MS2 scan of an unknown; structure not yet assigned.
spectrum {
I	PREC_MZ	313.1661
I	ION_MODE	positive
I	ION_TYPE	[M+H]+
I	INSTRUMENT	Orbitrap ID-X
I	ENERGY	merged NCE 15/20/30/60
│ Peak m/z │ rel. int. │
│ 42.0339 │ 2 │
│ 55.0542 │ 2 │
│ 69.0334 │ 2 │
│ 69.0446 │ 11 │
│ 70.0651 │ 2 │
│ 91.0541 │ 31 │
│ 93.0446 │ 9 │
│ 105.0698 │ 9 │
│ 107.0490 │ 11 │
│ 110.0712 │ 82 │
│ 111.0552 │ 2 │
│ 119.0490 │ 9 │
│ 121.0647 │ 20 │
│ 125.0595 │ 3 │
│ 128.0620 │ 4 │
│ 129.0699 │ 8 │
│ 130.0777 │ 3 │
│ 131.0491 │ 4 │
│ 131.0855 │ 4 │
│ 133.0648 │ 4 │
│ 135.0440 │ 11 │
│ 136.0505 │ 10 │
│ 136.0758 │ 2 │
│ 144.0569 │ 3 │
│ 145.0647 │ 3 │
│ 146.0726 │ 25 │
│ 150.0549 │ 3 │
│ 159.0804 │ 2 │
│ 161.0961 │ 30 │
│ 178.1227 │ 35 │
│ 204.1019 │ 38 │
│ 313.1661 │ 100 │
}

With [M+H]+ as the ion type, we get M = 313.1661 - 1.0073 = 312.1588.
16 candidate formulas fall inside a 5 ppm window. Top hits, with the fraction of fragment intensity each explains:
C8H22FN8O2P +0.3 ppm, 70%
C17H20N4O2 +0.6 ppm, 100%
C14H21FN4O3 -3.0 ppm, 100%
C12H21ClN8 +3.4 ppm, 53%
C15H25N2O3P -4.7 ppm, 76%
Result: C17H20N4O2 (+0.6 ppm, RDBE 10). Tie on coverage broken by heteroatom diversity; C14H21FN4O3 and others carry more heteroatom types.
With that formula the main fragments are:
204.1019 C12H14NO2+, loss of C5H7N3
178.1227 C11H16NO+, loss of C6H5N3O
161.0961 C11H13O+, loss of C6H8N4O
146.0726 C10H10O+, loss of C7H11N4O
121.0647 C8H9O+, loss of C9H12N4O
110.0712 C5H8N3+, loss of C12H13NO2
107.0490 C7H7O+, loss of C10H14N4O
91.0541 C7H7+, loss of C10H14N4O2; benzyl/tropylium
69.0446 C3H5N2+, loss of C14H16N2O2
Assign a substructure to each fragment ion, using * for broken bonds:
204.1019 *C(=O)N1CCCC1c1ccc(OC)cc1
178.1227 *N1CCCC1c1ccc(OC)cc1
161.0961 *CCCC(*)c1ccc(OC)cc1
146.0726 *CCC(*)c1ccc(OC)cc1
Structure: COc1ccc(C2CCCN2C(=O)Nc2ccnc(C)n2)cc1 (C17H20N4O2).
